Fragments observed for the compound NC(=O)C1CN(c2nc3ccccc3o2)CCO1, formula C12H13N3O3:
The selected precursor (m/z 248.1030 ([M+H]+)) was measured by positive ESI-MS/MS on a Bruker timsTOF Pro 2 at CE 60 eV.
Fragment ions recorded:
- dominant [>30%]: 147.056 [C8H7N2O+], 77.039 [C6H5+]
- intermediate [5-30%]: 119.037 [C7H5NO+], 90.034 [C6H4N+], 93.034, 120.045 [C7H6NO+], 104.050, 91.041 [C6H5N+], 65.039, 92.049 [C6H6N+], 133.052, 92.026
CCS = 149.3
